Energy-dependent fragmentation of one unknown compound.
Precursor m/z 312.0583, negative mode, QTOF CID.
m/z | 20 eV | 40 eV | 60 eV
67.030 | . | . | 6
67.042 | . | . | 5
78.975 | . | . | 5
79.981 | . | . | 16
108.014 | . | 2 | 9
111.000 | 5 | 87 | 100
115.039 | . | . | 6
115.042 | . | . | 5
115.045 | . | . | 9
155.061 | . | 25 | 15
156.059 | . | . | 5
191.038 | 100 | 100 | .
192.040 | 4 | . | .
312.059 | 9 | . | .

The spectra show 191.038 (C10H8ClN2-) as the strongest signal at low energy, with 111.000 (C6H4Cl-) taking its place at high energy.
{"adduct": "[M-H]-", "fragments": "191.038 C10H8ClN2-; 155.061 C10H7N2-; 111.000 C6H4Cl-; 79.981 H2NO2S-", "formula": "C13H16ClN3O2S", "smiles": "CCS(=O)(=O)NCC(c1ccc(Cl)cc1)n1ccnc1"}
